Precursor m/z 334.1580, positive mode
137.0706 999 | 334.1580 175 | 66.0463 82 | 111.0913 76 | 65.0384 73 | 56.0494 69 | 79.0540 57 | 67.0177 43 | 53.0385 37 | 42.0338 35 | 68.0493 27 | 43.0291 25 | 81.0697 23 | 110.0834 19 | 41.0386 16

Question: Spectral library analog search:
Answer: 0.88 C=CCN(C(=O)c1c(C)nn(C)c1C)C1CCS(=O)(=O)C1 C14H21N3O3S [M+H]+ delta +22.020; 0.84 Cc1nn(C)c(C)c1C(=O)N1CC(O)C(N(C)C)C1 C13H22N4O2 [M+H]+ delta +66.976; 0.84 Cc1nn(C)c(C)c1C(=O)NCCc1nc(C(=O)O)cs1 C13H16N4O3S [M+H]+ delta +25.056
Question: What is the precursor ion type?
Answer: [M+H]+
Question: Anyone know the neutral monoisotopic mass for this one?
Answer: 333.1511
Question: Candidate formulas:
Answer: C17H23N3O2S (-1.1 ppm), C11H22F3N3O5 (-1.3 ppm), C25H19N (-3.1 ppm); 24 CHNOPSFCl formulas within 5 ppm
Question: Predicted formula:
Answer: C17H23N3O2S
Question: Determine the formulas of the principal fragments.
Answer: 137.0706 C7H9N2O+; 111.0913 C6H11N2+; 66.0463 C5H6+
Question: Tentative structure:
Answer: Cc1nn(C)c(C)c1C(=O)NCC1(c2ccsc2)CCOCC1
Question: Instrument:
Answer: Orbitrap ID-X, MSn scans merged into one pseudo-MS2
Question: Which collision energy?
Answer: stepped or merged NCE 20/30/40/60
